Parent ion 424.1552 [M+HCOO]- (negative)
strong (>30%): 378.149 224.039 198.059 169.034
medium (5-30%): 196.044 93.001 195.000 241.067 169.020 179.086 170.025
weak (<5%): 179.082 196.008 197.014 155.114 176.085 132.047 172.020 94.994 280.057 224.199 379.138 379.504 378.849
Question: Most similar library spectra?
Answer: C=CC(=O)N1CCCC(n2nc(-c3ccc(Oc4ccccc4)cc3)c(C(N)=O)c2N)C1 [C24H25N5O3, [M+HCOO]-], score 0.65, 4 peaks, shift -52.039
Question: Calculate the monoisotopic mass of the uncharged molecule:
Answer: 379.1566
Question: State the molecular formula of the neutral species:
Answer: C18H25N3O4S
Question: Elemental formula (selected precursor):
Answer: C19H26N3O6S-
Question: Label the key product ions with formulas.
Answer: 378.149 C18H24N3O4S-, 224.039 C10H10NO3S-, 198.059 C9H12NO2S-
Question: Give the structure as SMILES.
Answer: CCS(=O)(=O)c1cccc(CNC(=O)NC2CCN(C3CCC3)C2=O)c1
Question: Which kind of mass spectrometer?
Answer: Bruker timsTOF Pro 2
Question: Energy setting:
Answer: 40 eV
Question: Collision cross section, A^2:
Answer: 210.4
